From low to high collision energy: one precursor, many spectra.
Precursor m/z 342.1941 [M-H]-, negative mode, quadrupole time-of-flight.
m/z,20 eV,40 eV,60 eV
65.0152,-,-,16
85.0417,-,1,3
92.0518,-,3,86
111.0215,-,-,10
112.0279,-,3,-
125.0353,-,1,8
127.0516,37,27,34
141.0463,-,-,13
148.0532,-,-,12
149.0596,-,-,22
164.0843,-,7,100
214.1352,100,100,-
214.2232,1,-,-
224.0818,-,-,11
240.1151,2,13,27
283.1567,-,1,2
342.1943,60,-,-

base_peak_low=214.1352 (C13H16N3-); base_peak_high=164.0843 (C8H10N3O-)
1. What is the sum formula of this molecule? C18H25N5O2
2. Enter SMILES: CN(CC(N)=O)CC(=O)Nc1cc(C(C)(C)C)nn1-c1ccccc1
